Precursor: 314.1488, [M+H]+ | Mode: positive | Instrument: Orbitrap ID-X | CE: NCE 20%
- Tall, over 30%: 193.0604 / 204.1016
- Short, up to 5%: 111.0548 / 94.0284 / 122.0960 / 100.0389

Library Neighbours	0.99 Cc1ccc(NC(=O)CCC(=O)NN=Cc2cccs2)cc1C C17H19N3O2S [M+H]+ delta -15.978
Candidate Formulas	C12H28ClN3S2 (+0.7 ppm), C12H20ClN7O (-0.8 ppm), C17H19N3O3 (-3.6 ppm); 17 CHNOPSFCl formulas within 5 ppm
Formula	C17H19N3O3
Fragments	204.1016 C12H14NO2+, 193.0604 C9H9N2O3+, 111.0548 C5H7N2O+
Smiles	Cc1ccc(NC(=O)CCC(=O)NN=Cc2ccco2)c(C)c1
